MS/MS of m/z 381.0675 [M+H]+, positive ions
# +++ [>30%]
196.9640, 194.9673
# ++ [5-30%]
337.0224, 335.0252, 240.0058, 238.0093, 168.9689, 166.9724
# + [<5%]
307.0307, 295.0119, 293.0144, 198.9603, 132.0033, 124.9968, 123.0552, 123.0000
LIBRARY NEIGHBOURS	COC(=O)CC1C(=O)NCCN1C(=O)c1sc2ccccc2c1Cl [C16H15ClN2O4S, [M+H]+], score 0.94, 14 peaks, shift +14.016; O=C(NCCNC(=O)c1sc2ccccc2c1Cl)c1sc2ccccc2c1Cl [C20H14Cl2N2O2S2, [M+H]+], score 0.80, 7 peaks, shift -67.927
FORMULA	C17H17ClN2O4S
PRECURSOR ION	C17H18ClN2O4S+
FRAGMENTS	335.0252 C15H12ClN2O3S+; 238.0093 C11H9ClNOS+; 194.9673 C9H4ClOS+
NEUTRAL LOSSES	C2H6O (ethanol) to 335.0252
RDBE	10
SMILES	CCOC(=O)CC1C(=O)NCCN1C(=O)c1sc2ccccc2c1Cl
INSTRUMENT	Bruker timsTOF Pro 2
COLLISION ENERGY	stepped 20/40/60 eV
CCS	186.6
